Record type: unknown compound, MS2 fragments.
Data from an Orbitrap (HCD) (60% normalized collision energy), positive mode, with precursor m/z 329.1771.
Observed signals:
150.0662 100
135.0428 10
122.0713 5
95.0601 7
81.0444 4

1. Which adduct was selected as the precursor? [M+H]+
2. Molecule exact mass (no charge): 328.1699
3. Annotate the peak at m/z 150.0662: C7H8N3O+
4. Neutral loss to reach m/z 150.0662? C11H14FN
5. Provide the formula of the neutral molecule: C18H21FN4O
6. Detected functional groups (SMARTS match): urea; benzene ring; pyrrolidine; pyrimidine; aryl fluoride
7. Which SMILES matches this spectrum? CCc1ncc(NC(=O)N2CCC(Cc3ccc(F)cc3)C2)cn1
